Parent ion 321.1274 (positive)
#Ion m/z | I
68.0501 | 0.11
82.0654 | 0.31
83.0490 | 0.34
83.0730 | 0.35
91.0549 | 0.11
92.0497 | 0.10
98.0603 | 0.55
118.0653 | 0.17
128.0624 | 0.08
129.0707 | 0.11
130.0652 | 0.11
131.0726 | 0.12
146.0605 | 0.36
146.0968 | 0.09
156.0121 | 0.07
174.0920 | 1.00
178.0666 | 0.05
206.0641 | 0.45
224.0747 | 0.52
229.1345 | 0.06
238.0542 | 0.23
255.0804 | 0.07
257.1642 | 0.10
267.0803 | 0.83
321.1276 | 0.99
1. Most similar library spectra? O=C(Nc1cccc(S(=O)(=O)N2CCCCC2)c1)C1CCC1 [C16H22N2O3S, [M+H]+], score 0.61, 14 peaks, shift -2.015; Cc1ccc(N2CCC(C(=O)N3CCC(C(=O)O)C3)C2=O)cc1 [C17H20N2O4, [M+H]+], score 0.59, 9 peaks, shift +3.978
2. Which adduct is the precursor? [M+H-H2O]+
3. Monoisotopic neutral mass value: 338.1300
4. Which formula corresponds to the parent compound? C16H22N2O4S
5. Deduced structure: O=C(Nc1cccc(S(=O)(=O)N2CCCC(O)C2)c1)C1CCC1
6. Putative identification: N-{3-[(3-hydroxypiperidin-1-yl)sulfonyl]phenyl}cyclobutanecarboxamide
7. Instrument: Bruker timsTOF Pro 2
8. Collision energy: stepped 20/40/60 eV
9. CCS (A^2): 173.4
